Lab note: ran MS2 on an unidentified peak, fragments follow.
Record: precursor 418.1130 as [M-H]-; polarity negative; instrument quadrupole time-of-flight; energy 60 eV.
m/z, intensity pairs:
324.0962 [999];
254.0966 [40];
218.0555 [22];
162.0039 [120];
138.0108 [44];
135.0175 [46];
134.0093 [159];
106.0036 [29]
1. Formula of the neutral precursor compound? C19H16F3N5O3
2. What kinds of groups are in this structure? amide; benzene ring; morpholine; pyrazole; trifluoromethyl
3. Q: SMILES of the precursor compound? O=C(c1cnn(-c2ccc(=O)[nH]n2)c1C(F)(F)F)N1CCOC(c2ccccc2)C1
